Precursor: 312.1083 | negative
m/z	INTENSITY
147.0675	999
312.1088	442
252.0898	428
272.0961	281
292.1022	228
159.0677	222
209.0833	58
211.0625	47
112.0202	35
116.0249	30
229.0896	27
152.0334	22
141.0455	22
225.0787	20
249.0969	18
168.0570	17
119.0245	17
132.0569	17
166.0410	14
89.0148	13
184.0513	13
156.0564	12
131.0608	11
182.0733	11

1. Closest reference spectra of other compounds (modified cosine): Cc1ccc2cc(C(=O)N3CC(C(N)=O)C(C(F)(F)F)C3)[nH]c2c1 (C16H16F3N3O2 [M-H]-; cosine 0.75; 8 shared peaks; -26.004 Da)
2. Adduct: [M-H]-
3. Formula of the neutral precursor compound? C13H14F3N5O
4. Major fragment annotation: 292.1022 C13H12F2N5O-; 272.0961 C13H11FN5O-; 252.0898 C13H10N5O-; 211.0625 C11H7N4O-; 209.0833 C12H9N4-; 159.0677 C8H7N4-; 147.0675 C7H7N4-; 112.0202 C5H3FNO-
5. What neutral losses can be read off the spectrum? FH (hydrogen fluoride) to 292.1022
6. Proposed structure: N#Cc1c(N2CC(C(N)=O)C(C(F)(F)F)C2)nnc(C)c1C
7. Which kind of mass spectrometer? Bruker timsTOF Pro 2
8. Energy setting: stepped 20/40/60 eV
9. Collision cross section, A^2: 163.5
